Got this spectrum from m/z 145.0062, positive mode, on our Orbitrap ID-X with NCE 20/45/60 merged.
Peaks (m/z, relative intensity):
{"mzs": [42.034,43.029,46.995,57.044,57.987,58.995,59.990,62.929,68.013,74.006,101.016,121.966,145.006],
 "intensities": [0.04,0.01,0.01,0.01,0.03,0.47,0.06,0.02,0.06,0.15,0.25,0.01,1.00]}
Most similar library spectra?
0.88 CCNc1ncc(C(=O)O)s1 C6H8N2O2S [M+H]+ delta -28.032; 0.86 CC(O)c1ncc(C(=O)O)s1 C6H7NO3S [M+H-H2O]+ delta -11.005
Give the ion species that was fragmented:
[M+H]+
What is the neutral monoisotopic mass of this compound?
143.9993
Formulas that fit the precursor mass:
C3H6ClFO3 (-0.2 ppm), C4H4N2O2S (-3.0 ppm)
Molecular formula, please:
C4H4N2O2S
Peak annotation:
101.016 C3H5N2S+
Structure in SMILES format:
O=C(O)Cc1csnn1
Common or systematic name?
2-(1,2,3-thiadiazol-4-yl)acetic acid
